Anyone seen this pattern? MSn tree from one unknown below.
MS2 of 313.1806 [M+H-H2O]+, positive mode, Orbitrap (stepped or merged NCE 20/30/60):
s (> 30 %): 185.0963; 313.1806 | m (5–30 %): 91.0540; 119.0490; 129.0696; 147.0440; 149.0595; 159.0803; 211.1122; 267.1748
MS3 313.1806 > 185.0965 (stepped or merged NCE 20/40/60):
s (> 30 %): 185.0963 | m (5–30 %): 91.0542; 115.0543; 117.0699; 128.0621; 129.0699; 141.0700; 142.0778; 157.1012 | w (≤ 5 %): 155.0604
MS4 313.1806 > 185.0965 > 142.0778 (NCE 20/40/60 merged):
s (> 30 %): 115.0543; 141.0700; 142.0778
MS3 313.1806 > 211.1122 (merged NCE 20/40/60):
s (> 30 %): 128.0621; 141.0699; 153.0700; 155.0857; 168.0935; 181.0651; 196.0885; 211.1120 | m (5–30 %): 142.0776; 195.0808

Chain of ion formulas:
C20H25O3+ -(C7H12O2)-> C13H13O+ -(C2H3O)-> C11H10+
C20H25O3+ -(C5H10O2)-> C15H15O+
Suggest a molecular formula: C20H26O4. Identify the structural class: Diterpenoids. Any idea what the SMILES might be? CC(C)(O)c1ccc2c(c1)C(=O)CC1C(C)(C(=O)O)CCCC21C. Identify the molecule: 15-Hydroxy-7-oxodehydroabietic acid.
